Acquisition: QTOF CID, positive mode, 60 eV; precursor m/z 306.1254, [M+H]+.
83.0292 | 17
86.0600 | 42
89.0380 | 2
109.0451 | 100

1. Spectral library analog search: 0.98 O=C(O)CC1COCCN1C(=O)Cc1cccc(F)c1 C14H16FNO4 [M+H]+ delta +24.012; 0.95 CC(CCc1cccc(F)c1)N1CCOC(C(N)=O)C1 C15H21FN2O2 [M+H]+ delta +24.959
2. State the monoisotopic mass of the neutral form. 305.1176
3. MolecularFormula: C15H16FN3O3
4. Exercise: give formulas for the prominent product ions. 109.0451 C7H6F+; 86.0600 C4H8NO+
5. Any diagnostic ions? 109.0451 = fluorobenzyl
6. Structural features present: amide; benzene ring; morpholine; aryl fluoride
7. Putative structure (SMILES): Cc1nc(C2COCCN2C(=O)Cc2ccccc2F)no1
